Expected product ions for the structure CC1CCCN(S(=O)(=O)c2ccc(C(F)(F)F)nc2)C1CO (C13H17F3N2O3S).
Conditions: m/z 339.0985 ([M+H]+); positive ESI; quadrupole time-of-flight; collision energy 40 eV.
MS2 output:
+++ (over 30%): m/z 128.0316, 128.1077 [C7H14NO+]
++ (5 to 30%): m/z 82.0655 [C5H8N+], 98.0968 [C6H12N+], 110.0970 [C7H12N+], 136.0369, 146.0225, 147.0295, 148.0373 [C6H5F3N+], 163.0246, 164.0321, 211.9995 [C6H5F3NO2S+]
+ (up to 5%): m/z 81.0699 [C6H9+], 95.0863 [C7H11+], 96.0814 [C6H10N+], 144.0269
